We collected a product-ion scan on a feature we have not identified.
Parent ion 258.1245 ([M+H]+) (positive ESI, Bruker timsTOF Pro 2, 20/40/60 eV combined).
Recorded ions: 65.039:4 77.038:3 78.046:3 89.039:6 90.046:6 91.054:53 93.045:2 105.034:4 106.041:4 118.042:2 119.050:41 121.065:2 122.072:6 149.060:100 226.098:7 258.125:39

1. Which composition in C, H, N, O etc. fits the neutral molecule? C14H15N3O2
2. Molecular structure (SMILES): COC(=O)c1cccc(CNc2nccc(C)n2)c1
